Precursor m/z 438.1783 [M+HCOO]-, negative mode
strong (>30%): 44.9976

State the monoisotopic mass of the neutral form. 393.1801. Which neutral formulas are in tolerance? C21H23N5O3 (0.0 ppm), C16H23F4N5O2 (+3.3 ppm), C10H26ClF2N9O3 (-3.6 ppm), C11H30ClFN7O3P (-4.9 ppm); 40 CHNOPSFCl formulas within 5 ppm. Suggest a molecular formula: C21H23N5O3. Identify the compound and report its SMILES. CC(Oc1ccccc1)C(=O)NCCn1nc(-c2cccnc2)n(C2CC2)c1=O. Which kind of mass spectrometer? Orbitrap ID-X. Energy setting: NCE 15/20/60 merged.
